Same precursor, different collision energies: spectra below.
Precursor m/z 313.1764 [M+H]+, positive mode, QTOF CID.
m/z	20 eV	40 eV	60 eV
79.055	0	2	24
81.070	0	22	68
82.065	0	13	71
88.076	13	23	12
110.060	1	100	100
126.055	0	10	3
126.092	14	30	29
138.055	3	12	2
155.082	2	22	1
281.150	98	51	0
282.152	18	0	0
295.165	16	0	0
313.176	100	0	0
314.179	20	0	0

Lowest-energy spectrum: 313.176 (C15H25N2O5+) on top. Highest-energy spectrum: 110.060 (C6H8NO+) on top.
1. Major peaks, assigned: 295.165 C15H23N2O4+, 281.150 C14H21N2O4+, 155.082 C7H11N2O2+, 138.055 C7H8NO2+, 126.092 C7H12NO+, 126.055 C6H8NO2+, 110.060 C6H8NO+, 88.076 C4H10NO+
2. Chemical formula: C15H24N2O5
3. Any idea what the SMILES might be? COCCN1CC(C(=O)NC2CCC(C(=O)O)CC2)CC1=O
